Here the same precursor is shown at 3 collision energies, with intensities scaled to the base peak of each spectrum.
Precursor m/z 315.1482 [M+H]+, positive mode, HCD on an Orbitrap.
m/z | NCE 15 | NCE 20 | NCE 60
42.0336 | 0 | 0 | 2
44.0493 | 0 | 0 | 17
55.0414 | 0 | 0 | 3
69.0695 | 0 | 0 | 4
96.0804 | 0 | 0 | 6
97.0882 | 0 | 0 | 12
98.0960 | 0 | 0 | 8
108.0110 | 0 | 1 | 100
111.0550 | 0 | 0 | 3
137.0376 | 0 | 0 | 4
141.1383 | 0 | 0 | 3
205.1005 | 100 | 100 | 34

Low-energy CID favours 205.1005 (C8H17N2O2S+), whereas high-energy CID favours 108.0110 (C2H6NO2S+).
{"fragments": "205.1005 C8H17N2O2S+, 108.0110 C2H6NO2S+, 97.0882 C6H11N+, 44.0493 C2H6N+", "formula": "C13H22N4O3S", "smiles": "Cc1ccc(OCC2CCN(S(=O)(=O)N(C)C)CC2)nn1"}
